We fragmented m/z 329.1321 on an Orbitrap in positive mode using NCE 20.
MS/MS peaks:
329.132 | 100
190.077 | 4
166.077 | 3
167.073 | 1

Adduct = [M+H]+
Formula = C16H14F2N6
Smiles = Fc1cnc(N2CCN(c3ncnc4ccc(F)cc34)CC2)nc1
